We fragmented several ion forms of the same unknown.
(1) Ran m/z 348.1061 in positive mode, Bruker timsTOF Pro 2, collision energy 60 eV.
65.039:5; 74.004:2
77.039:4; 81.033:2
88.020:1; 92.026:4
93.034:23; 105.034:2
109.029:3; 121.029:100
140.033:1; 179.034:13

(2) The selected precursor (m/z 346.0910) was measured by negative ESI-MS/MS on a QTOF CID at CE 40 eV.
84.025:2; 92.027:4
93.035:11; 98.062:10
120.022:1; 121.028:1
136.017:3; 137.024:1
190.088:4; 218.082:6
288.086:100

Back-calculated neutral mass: 347.0988 from 348.1061 as [M+H]+; 347.0983 from 346.0910 as [M-H]-.
Q: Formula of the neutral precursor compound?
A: C15H16F3NO5
Q: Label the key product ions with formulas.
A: from the [M-H]- precursor, 288.086 C13H13F3NO3-, 218.082 C12H12NO3-, 98.062 C5H8NO-
Q: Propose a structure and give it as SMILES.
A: CC1CN(C(=O)c2ccc(OCC(=O)O)cc2)CC(C(F)(F)F)O1
